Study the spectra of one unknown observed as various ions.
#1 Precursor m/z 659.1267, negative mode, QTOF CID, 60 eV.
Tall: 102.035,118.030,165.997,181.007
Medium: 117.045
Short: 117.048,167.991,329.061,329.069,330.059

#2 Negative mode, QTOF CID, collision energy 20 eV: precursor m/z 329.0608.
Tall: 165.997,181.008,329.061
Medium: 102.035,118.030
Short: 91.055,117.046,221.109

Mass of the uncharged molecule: 330.0670 from 659.1267 as [2M-H]-, 330.0681 from 329.0608 as [M-H]-.
- Molecular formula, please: C16H14N2O4S
- Peak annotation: from the [M-H]- precursor, 181.008 C7H5N2O2S-, 165.997 C7H4NO2S-, 102.035 C7H4N-
- Annotated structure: N#Cc1ccc(S(=O)(=O)NC(Cc2ccccc2)C(=O)O)cc1
